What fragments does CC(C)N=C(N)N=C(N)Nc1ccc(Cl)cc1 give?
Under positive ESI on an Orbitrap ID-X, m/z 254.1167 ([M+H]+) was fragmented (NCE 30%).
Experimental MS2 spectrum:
170.0483,1.00 "C7H9ClN3+";
102.1026,0.35;
153.0217,0.11 "C7H6ClN2+";
254.1174,0.05 "C11H17ClN5+";
60.0557,0.04 "CH6N3+";
128.0263,0.03 "C6H7ClN+";
195.0436,0.03 "C8H8ClN4+";
43.0292,0.03 "CH3N2+"
